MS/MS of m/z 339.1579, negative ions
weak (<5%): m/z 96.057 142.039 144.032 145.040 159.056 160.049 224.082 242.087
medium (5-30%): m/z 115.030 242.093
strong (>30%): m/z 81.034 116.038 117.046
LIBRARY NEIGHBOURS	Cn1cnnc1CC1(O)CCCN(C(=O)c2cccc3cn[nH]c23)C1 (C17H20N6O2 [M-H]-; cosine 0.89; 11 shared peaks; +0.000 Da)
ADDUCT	[M-H]-
NEUTRAL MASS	340.1648
CANDIDATE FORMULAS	C17H20N6O2 (+1.2 ppm), C22H22F2O (+3.8 ppm), C13H26ClFN4O3 (-7.6 ppm); 47 CHNOPSFCl formulas within 10 ppm
FORMULA	C17H20N6O2
SMILES	Cn1cnnc1CC1(O)CCCN(C(=O)c2cccc3[nH]cnc23)C1
NAME	1-(1H-1,3-benzodiazole-4-carbonyl)-3-[(4-methyl-4H-1,2,4-triazol-3-yl)methyl]piperidin-3-ol
INSTRUMENT	Bruker timsTOF Pro 2
COLLISION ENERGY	60 eV
CCS	177.6
